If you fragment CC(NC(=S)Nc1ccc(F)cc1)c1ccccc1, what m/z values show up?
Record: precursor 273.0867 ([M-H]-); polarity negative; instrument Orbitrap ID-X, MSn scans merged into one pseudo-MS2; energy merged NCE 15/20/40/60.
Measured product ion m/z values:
50.0034 (62), 57.9754 (362, CNS-), 58.9958 (36), 64.0191 (21), 90.0346 (87, C6H4N-), 110.0408 (999, C6H5FN-), 147.0145 (552, C8H5NS-), 162.0379 (367, C9H8NS-), 273.0860 (484, C15H14FN2S-)
